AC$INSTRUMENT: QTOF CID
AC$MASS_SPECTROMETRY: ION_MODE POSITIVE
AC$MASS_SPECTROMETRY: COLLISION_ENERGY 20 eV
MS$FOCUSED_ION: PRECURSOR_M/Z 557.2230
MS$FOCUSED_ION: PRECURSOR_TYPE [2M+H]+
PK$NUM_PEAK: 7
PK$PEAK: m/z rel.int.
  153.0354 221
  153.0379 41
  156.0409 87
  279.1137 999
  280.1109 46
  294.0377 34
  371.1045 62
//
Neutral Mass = 278.1067
Formula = C14H15FN2O3
Fragments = 279.1137 C14H16FN2O3+
